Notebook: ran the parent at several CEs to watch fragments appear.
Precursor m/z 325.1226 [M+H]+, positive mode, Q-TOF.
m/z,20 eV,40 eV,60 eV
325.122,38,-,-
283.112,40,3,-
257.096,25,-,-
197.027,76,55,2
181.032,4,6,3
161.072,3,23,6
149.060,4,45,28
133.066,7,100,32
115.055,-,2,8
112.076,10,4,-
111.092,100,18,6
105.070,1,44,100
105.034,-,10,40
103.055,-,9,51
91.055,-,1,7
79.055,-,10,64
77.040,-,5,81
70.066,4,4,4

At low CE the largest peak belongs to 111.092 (C6H11N2+); by high CE, 105.070 (C8H9+) is largest.
Question: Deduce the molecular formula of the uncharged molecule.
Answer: C15H20N2O4S
Question: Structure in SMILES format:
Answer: CC1CC(=O)NCCN1S(=O)(=O)c1ccc2c(c1)CCCO2
